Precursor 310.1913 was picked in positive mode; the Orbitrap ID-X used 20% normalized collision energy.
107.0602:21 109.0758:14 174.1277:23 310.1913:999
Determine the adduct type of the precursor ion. [M+H]+
Possible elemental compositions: C19H23N3O (-0.3 ppm), C11H25ClFN7 (-1.2 ppm), C11H27N5O3S (+1.8 ppm), C14H23F4N3 (+3.9 ppm), C16H24FN3O2 (-4.0 ppm); 7 CHNOPSFCl formulas within 5 ppm
Best-fit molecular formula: C19H23N3O
Degree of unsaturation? 10
Can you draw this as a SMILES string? Cc1ncnc(C(=O)N2CCC(Cc3ccccc3)CC2)c1C
